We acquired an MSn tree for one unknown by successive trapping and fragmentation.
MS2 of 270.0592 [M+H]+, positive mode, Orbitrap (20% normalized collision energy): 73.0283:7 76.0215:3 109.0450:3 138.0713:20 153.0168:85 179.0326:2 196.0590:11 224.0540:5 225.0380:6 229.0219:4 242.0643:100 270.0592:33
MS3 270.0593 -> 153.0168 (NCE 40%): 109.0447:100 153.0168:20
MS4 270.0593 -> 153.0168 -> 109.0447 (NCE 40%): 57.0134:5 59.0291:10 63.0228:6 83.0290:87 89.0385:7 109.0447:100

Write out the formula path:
C12H13FNO3S+ -(C4H7NO3)-> C8H6FS+ -(CS)-> C7H6F+
Formula: C12H12FNO3S
Suggested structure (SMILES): O=C(O)C1CSC(Cc2ccc(F)cc2)C(=O)N1
